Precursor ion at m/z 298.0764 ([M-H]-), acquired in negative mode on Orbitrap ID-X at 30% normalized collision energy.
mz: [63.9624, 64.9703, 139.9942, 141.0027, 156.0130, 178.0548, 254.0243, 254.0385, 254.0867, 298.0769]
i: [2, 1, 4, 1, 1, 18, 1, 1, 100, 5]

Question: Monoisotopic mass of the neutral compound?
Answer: 299.0827
Question: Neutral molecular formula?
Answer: C13H17NO5S
Question: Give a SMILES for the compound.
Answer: O=C(O)c1ccc(S(=O)(=O)NCC2CCOCC2)cc1
